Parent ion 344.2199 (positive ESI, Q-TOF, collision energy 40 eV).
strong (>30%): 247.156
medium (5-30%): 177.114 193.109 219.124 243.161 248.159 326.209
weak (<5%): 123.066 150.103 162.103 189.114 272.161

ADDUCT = [M+H]+
NEUTRAL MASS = 343.2121
PRECURSOR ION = C17H26N7O+
FRAGMENTS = 247.156 C13H19N4O+; 243.161 C14H19N4+; 193.109 C9H13N4O+
FORMULA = C17H25N7O
RDBE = 9
GROUPS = alcohol, aniline nitrogen, piperidine, pyrimidine
SMILES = Cn1cnnc1CC1(O)CCCN(c2cc(NCC3CC3)ncn2)C1
